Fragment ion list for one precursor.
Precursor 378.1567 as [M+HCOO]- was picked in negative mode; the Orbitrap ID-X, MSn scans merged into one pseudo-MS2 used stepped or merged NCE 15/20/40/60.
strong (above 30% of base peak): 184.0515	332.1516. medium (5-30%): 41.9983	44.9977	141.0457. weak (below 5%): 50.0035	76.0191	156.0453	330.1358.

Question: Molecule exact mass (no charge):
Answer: 333.1590
Question: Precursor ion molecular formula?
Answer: C20H20N5O3-
Question: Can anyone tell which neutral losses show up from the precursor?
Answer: CH2O2 (formic acid from the adduct) to 332.1516
Question: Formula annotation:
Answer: C19H19N5O
Question: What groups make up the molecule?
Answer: amide; benzene ring; pyridine; pyrrolidine; pyrazole
Question: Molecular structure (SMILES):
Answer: O=C(Nc1cccc(-c2ccn[nH]2)c1)c1ccc(N2CCCC2)nc1
